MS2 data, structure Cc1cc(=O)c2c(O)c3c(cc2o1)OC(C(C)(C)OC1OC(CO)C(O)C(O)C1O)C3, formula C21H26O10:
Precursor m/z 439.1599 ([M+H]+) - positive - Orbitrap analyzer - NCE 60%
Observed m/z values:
m/z=69.0332; intensity=4; label=C4H5O+ / m/z=85.0281; intensity=6; label=C4H5O2+ / m/z=177.0546; intensity=4; label=C10H9O3+ / m/z=189.0546; intensity=26; label=C11H9O3+ / m/z=203.0703; intensity=2; label=C12H11O3+ / m/z=205.0495; intensity=100; label=C11H9O4+ / m/z=216.0415; intensity=3; label=C12H8O4+ / m/z=217.0496; intensity=73; label=C12H9O4+ / m/z=217.0869; intensity=4; label=C13H13O3+ / m/z=219.0655; intensity=3; label=C12H11O4+ / m/z=230.0578; intensity=5; label=C13H10O4+ / m/z=231.1017; intensity=6; label=C14H15O3+ / m/z=241.0861; intensity=7; label=C15H13O3+ / m/z=244.0731; intensity=11; label=C14H12O4+ / m/z=259.0965; intensity=29; label=C15H15O4+ / m/z=277.1074; intensity=24; label=C15H17O5+
